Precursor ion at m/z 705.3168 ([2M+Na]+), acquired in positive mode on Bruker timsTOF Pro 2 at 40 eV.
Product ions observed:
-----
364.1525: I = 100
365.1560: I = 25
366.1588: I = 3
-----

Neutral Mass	341.1627
Formula	C20H23NO4
Precursor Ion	C40H46N2NaO8+
Rdbe	10
